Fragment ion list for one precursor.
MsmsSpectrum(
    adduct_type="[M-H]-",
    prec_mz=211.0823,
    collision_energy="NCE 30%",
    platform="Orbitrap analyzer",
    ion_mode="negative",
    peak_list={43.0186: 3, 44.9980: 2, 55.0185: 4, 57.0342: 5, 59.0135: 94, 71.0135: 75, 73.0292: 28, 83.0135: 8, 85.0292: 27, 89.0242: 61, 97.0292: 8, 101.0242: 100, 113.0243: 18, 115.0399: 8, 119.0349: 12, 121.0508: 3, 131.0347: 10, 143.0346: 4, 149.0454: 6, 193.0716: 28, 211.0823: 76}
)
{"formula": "C7H16O7", "smiles": "OCC(O)C(O)C(O)C(O)C(O)CO", "name": "Perseitol"}
